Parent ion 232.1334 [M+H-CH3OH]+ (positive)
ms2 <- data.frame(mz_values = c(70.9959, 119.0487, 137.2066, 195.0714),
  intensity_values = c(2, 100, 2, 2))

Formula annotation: C15H21NO3. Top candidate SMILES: COC(=O)C(CC(C)C)NC(=O)c1cccc(C)c1. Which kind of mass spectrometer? Bruker timsTOF Pro 2. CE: 20 eV. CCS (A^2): 153.8.
